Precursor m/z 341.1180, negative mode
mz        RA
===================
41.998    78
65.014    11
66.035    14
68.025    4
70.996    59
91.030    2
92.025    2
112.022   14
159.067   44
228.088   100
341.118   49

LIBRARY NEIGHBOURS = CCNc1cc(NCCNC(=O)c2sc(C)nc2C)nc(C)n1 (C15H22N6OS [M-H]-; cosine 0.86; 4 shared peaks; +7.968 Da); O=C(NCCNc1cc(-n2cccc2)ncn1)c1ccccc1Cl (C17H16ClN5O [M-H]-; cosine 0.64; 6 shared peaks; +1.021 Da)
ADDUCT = [M-H]-
CANDIDATE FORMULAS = C17H19N4O2P (+2.1 ppm), C8H19F5N6OS (-2.5 ppm), C16H18N6OS (-2.9 ppm), C16H24ClN2O2P (-3.3 ppm); 39 CHNOPSFCl formulas within 5 ppm
FORMULA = C16H18N6OS
FRAGMENTS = 228.088 C11H10N5O-; 159.067 C8H7N4-; 112.022 C5H6NS-; 66.035 C4H4N-; 65.014 C3HN2-; 41.998 CNO-
GROUPS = amide, thiazole, pyrimidine
SMILES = Cc1nc(C)c(C(=O)NCCNc2cc(-n3cccc3)ncn2)s1
INSTRUMENT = Orbitrap ID-X, MSn scans merged into one pseudo-MS2
COLLISION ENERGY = merged NCE 20/30/40/60
